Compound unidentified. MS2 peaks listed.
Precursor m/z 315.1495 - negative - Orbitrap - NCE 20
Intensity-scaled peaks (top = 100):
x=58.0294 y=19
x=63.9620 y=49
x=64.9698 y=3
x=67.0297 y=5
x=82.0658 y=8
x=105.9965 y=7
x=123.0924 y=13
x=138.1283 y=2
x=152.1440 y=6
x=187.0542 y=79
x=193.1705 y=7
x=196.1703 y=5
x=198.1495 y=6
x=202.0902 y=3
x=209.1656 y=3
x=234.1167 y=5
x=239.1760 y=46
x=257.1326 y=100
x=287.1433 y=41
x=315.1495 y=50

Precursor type [M-H]-; M(neutral) = 315.1495 + 1.0073 = 316.1568 Da.
Exam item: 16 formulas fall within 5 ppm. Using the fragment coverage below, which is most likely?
C13H24N4O3S -0.4 ppm, 100%
C11H18F2N8O -1.2 ppm, 68%
C8H25ClN8OS +2.3 ppm, 74%
C21H20N2O -2.5 ppm, 68%
m/z 63.9620 cannot arise from C8H25ClN8OS, but from C13H24N4O3S it is readily O2S-.
C13H24N4O3S explains the most fragment signal, so it is taken as the formula (-0.4 ppm, 4 rings plus double bonds).
Going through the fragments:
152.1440 C10H18N-, loss of C3H5N3O3S
105.9965 C2H4NO2S-, loss of C11H19N3O
82.0658 C5H8N-, loss of C8H15N3O3S
67.0297 C3H3N2-, loss of C10H20N2O3S
63.9620 O2S-, loss of C13H23N4O
With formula C13H24N4O3S, the structure that explains the spectrum is CCC(CC)C1CC(NS(=O)(=O)c2cn(C)nn2)CCO1.
